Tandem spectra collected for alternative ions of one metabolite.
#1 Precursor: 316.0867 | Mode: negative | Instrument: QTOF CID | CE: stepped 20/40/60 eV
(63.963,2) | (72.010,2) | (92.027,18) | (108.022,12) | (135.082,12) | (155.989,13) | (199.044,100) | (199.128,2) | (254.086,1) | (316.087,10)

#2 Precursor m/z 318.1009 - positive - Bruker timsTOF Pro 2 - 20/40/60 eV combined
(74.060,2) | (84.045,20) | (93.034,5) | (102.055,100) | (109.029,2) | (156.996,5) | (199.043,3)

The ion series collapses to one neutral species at 317.0940 from 316.0867 as [M-H]-, 317.0936 from 318.1009 as [M+H]+.
1. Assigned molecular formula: C13H19NO6S
2. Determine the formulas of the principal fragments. from the [M+H]+ precursor, 199.043 C9H11O3S+; 156.996 C6H5O3S+; 102.055 C4H8NO2+; 93.034 C6H5O+; 84.045 C4H6NO+
3. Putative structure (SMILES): CC(C)Oc1ccc(S(=O)(=O)NC(C(=O)O)C(C)O)cc1
4. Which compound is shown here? (2S,3S)-3-hydroxy-2-[4-(propan-2-yloxy)benzenesulfonamido]butanoic acid
